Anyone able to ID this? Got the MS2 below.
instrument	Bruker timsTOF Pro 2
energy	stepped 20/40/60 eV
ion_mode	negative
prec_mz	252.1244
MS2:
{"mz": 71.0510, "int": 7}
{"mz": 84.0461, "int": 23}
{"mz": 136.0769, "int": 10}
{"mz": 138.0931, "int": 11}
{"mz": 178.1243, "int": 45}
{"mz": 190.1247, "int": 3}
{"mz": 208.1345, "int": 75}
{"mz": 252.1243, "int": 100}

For [M-H]- the neutral molecule weighs 252.1244 + 1.0073 = 253.1317.
There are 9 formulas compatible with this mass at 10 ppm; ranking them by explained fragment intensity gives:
C13H19NO4 +1.1 ppm, 100%
C7H20N5O3P +5.1 ppm, 100%
C10H20FNO5 -3.5 ppm, 88%
C8H20ClN5O2 +4.4 ppm, 86%
C11H16FN5O -8.7 ppm, 57%
Fragment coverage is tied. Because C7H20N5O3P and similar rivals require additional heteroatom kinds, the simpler C13H19NO4 is chosen (+1.1 ppm; RDBE 5).
Consistent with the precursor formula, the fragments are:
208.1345 C12H18NO2-, loss of carbon dioxide (CO2)
190.1247 C12H16NO-, loss of CH2O3
178.1243 C11H16NO-, loss of C2H2O3
138.0931 C8H12NO-, loss of C5H6O3
136.0769 C8H10NO-, loss of C5H8O3
84.0461 C4H6NO-, loss of C9H12O3
71.0510 C4H7O-, loss of C9H11NO3
Substructures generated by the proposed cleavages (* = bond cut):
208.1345 *C1(C(=O)NC2C3CCOC3C2(C)C)CC1
138.0931 *NC1C2CCOC2C1(C)C
84.0461 *NC(=O)C1(*)CC1
71.0510 *C1CCOC1*
So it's CC1(C)C(NC(=O)C2(C(=O)O)CC2)C2CCOC21, which fits C13H19NO4.
